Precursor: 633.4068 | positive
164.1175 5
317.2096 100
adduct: [2M+H]+
neutral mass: 316.2012
formula: C16H24N6O
fragments: 317.2096 C16H25N6O+, 164.1175 C9H14N3+
smiles: CC(C)c1nnc2n1CC(NC(=O)CCc1cnn(C)c1)CC2
instrument: Bruker timsTOF Pro 2
collision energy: stepped 20/40/60 eV
ccs: 240.3
